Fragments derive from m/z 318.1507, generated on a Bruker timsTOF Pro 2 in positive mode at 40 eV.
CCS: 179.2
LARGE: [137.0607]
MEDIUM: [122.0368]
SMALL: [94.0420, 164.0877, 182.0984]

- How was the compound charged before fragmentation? [M+H]+
- Molecular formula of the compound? C18H20FNO3
- Propose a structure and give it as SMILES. COc1cc(CN2CCOC(c3cccc(F)c3)C2)ccc1O
